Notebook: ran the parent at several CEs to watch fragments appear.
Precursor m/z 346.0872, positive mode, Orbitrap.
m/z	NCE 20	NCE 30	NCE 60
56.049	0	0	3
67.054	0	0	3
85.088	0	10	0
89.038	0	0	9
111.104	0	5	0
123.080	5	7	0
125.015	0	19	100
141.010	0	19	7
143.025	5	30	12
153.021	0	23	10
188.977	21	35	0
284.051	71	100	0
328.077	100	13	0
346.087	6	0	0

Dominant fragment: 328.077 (C15H19ClNO3S+) at low energy, 125.015 (C7H6Cl+) at high energy.
Adduct	[M+H]+
Fragments	328.077 C15H19ClNO3S+, 284.051 C13H15ClNO2S+, 188.977 C7H6ClO2S+, 125.015 C7H6Cl+
Formula	C15H20ClNO4S
Smiles	Cc1ccc(Cl)cc1S(=O)(=O)N1CCCC(CCC(=O)O)C1
